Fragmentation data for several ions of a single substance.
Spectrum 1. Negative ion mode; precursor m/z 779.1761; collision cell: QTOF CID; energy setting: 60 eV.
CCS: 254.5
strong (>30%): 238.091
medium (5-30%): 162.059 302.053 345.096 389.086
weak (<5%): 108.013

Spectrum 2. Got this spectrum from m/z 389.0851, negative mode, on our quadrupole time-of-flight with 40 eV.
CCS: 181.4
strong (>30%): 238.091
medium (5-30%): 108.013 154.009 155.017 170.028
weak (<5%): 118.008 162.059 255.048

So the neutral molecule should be 390.0917 from 779.1761 as [2M-H]-; 390.0924 from 389.0851 as [M-H]-.
1. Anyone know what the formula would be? C15H22N2O6S2
2. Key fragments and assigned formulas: from the [M-H]- precursor, 238.091 C12H16NO2S-; 170.028 C7H8NO2S-; 155.017 C7H7O2S-; 154.009 C7H6O2S-; 108.013 C2H6NO2S-
3. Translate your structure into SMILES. Cc1cc(S(=O)(=O)N2CCCC(S(=O)(=O)N(C)C)C2)ccc1C(=O)O
